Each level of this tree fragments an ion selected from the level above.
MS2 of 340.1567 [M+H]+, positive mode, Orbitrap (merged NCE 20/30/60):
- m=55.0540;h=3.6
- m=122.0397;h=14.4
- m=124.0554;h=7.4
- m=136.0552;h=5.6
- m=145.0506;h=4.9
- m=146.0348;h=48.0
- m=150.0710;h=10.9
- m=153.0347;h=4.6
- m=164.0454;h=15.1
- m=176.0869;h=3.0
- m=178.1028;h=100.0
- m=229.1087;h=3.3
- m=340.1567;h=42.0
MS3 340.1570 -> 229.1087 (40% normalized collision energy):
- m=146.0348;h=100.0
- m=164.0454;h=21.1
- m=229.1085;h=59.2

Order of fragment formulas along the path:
C18H19FN5O+ -(C6H6FN)-> C12H13N4O+
Give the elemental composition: C18H18FN5O. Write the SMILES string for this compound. O=C(NC1CCCN(c2ccccc2F)C1)c1cnn2cccnc12.
